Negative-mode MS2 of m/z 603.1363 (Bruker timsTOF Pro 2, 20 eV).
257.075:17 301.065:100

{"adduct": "[2M-H]-", "formula": "C15H14N2O3S", "fragments": "257.075 C14H13N2OS-", "rdbe": "10", "groups": "carboxylic acid, amide, benzene ring, thiazole", "smiles": "O=C(NCc1nc(C(=O)O)cs1)c1ccc2c(c1)CCC2"}
